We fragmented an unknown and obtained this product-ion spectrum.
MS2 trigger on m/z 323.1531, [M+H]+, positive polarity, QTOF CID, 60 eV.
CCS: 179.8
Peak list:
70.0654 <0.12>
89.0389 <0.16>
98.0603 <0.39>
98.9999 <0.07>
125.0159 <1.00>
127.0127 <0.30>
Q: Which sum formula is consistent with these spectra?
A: C17H23ClN2O2
Q: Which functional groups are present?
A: amide, lactam, benzene ring, aryl chloride
Q: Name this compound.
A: N-[(3-chlorophenyl)methyl]-2-(6-oxopiperidin-2-yl)-N-(propan-2-yl)acetamide
Q: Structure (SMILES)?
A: CC(C)N(Cc1cccc(Cl)c1)C(=O)CC1CCCC(=O)N1
